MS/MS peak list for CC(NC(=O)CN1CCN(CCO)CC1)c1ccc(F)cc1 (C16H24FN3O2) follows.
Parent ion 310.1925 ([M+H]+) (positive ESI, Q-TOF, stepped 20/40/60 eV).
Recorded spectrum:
+++ (> 30 %)	103.0544 [C8H7+] / 123.0609 [C8H8F+] / 143.1184 [C7H15N2O+] / 310.1928 [C16H25FN3O2+]
++ (5–30 %)	70.0652 [C4H8N+] / 77.0387 [C6H5+] / 98.0840 [C5H10N2+] / 100.0758 [C5H10NO+] / 188.1400 [C8H18N3O2+]
+ (≤ 5 %)	97.0761 [C5H9N2+] / 128.0949 [C6H12N2O+]
CCS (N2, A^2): 172.6
